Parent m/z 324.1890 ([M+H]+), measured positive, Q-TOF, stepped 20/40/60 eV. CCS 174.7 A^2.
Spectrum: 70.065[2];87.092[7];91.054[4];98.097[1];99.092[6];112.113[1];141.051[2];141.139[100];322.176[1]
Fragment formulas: 141.139 C8H17N2+; 99.092 C5H11N2+; 91.054 C7H7+; 87.092 C4H11N2+. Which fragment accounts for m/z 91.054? C7H7+. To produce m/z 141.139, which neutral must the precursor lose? C9H7F2NO. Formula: C17H23F2N3O. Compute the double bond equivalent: 7. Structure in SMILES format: O=C(NC(c1ccccc1)C(F)F)N1CCN(C2CCC2)CC1.
